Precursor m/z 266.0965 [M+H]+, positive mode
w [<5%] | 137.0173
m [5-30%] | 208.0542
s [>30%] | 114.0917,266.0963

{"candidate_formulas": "C12H15N3O2S (+2.7 ppm), C17H12FNO (-4.0 ppm), C9H13F2N3O4 (+6.8 ppm); 24 CHNOPSFCl formulas within 10 ppm", "formula": "C12H15N3O2S", "fragments": "208.0542 C9H10N3OS+; 114.0917 C6H12NO+", "smiles": "CC1COCCN1CC(=O)Nc1sccc1C#N", "instrument": "Bruker timsTOF Pro 2", "collision_energy": "20 eV", "ccs": "158.3"}
